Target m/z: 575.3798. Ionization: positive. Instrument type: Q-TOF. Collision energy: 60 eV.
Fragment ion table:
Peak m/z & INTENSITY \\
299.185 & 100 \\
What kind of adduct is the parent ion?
[2M+Na]+
Formula:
C15H24N4O
